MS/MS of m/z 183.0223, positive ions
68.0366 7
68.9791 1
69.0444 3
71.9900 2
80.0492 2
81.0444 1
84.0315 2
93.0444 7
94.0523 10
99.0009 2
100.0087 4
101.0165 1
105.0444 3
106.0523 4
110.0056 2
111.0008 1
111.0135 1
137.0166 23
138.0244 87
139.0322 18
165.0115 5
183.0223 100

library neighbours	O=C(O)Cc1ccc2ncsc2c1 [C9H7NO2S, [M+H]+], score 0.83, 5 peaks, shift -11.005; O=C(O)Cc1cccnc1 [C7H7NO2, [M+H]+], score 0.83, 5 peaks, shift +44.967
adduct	[M+H]+
candidate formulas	C7H6N2O2S (+0.1 ppm), C7H3F5 (-2.6 ppm), C5H8FO4P (+3.3 ppm); 4 CHNOPSFCl formulas within 5 ppm
formula	C7H6N2O2S
groups	carboxylic acid, imidazole, thiazole
name	2-{imidazo[2,1-b][1,3]thiazol-3-yl}acetic acid
smiles	O=C(O)Cc1csc2nccn12
instrument	Orbitrap ID-X
collision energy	merged NCE 20/45/60
